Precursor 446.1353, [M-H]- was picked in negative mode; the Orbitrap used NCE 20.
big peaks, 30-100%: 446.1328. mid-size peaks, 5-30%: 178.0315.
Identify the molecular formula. C22H23F2N3O3S. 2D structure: NC(=O)c1c(NC(=O)C2CCCN(C(=O)c3cc(F)cc(F)c3)C2)sc2c1CCCC2.
